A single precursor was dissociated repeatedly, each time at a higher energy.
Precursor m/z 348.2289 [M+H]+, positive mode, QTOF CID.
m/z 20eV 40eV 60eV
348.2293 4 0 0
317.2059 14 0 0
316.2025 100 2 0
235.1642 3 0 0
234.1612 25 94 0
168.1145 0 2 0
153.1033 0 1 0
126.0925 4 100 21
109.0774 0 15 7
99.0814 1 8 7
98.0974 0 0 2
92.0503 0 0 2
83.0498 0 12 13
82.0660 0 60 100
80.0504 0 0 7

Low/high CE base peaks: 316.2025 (C18H26N3O2+) / 82.0660 (C5H8N+).
Annotate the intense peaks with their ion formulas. 316.2025 C18H26N3O2+, 234.1612 C13H20N3O+, 126.0925 C7H12NO+, 109.0774 C6H9N2+, 83.0498 C5H7O+, 82.0660 C5H8N+. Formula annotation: C19H29N3O3. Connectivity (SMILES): COC1(c2noc(CC3CCN(C(=O)C4CCC4)CC3)n2)CCCC1. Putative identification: 1-cyclobutanecarbonyl-4-{[3-(1-methoxycyclopentyl)-1,2,4-oxadiazol-5-yl]methyl}piperidine.
